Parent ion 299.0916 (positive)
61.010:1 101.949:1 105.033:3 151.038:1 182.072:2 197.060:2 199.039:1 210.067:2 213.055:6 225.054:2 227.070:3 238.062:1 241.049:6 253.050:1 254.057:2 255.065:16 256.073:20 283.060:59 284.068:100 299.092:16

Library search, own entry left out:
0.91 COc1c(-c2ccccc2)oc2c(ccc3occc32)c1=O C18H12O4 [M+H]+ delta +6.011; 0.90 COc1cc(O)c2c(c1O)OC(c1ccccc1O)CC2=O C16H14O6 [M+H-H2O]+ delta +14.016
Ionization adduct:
[M+H]+
Computed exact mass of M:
298.0841
Molecular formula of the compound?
C17H14O5
Give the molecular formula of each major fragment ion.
284.068 C16H12O5+; 283.060 C16H11O5+; 256.073 C15H12O4+; 255.065 C15H11O4+; 241.049 C14H9O4+
Unsaturation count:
11
Classify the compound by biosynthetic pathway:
Shikimates and Phenylpropanoids / Flavonoids / Flavonols
Output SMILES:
c1ccc(-c2oc3cc(OC)cc(O)c3c(=O)c2OC)cc1
Structure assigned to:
5-Hydroxy-3,7-dimethoxyflavone
What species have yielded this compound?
Kaempferia parviflora, Heliotropium stenophyllum, Heliotropium pycnophyllum, Heliotropium megalanthum, among others
Instrument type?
Orbitrap ID-X
Collision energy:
45% (normalized)
